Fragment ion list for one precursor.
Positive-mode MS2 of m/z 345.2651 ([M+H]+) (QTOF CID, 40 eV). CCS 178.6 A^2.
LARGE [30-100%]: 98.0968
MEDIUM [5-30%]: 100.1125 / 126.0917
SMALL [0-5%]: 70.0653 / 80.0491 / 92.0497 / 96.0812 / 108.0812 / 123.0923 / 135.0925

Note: [M+H]+ assumed; M = 345.2651 - 1.0073 = 344.2578 Da.
Entry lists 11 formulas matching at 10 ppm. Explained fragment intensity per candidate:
C20H32N4O +0.6 ppm, 99%
C17H33FN4O2 -2.7 ppm, 97%
C18H37N2O2P -4.2 ppm, 97%
C17H36N4OS -9.2 ppm, 97%
Equal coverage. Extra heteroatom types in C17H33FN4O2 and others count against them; C20H32N4O stands (+0.6 ppm, RDBE 7).
Here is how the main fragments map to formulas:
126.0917 C7H12NO+, loss of C13H21N3
100.1125 C6H14N+, loss of C14H19N3O
98.0968 C6H12N+, loss of C14H21N3O
Substructure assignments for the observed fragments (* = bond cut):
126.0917 *C(=O)CN(CC)C1CC1
100.1125 *CN(CC)C1CC1
98.0968 *CN(CC)C1CC1
All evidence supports C20H32N4O with the connectivity CCN(CC(=O)N1CCCC(N(C)Cc2ccccn2)CC1)C1CC1.
